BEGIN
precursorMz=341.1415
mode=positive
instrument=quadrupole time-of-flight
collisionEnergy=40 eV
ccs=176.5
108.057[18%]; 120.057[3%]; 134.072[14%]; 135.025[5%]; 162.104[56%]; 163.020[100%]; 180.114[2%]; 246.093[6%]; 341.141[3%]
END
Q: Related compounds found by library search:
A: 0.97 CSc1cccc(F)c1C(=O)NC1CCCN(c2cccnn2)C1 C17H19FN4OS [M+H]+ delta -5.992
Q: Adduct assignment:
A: [M+H]+
Q: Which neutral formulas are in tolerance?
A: C18H17FN4O2 (+2.0 ppm), C14H22F2O7 (+2.5 ppm), C11H14F2N10O (+6.5 ppm), C15H23F3O3S (+6.5 ppm), C13H26ClN2O4P (+6.9 ppm); 63 CHNOPSFCl formulas within 10 ppm
Q: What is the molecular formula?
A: C18H17FN4O2
Q: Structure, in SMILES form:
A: O=C(NC1CCCN(c2cccnn2)C1)c1cc(F)cc2ccoc12
